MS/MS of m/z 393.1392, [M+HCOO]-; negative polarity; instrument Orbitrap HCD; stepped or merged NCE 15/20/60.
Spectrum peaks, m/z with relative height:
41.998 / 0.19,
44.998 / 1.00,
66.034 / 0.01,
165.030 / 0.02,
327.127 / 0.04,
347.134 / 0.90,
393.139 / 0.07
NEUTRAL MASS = 348.1409
CANDIDATE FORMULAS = C14H19F3N4O3 (+0.2 ppm), C12H21F5N4S (+0.8 ppm), C19H22ClFN2O (+1.5 ppm), C10H18F2N10S (+1.5 ppm), C17H26F2OS2 (+4.8 ppm); 37 CHNOPSFCl formulas within 5 ppm
FORMULA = C14H19F3N4O3
SMILES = CC1CN(C(=O)NCc2ccc(C(N)=O)o2)CCN1CC(F)(F)F
